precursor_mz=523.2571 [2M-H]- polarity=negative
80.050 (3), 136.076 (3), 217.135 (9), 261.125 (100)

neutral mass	262.1317
formula	C14H18N2O3
fragments	261.125 C14H17N2O3-; 217.135 C13H17N2O-
smiles	Cn1cccc1C(=O)N1CCC2(CC1)CC2C(=O)O
instrument	Bruker timsTOF Pro 2
collision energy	20/40/60 eV combined
ccs	227.5
